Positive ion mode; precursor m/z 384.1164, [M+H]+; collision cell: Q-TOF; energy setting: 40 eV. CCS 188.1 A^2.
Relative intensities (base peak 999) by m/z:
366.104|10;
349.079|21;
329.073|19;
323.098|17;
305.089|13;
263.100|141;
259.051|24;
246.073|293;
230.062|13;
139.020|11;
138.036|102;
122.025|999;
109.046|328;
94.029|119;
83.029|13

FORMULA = C20H15F2N3O3
PRECURSOR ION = C20H16F2N3O3+
SMILES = NC(=O)c1ccc(NC(=O)c2cccnc2OCc2ccccc2F)cc1F
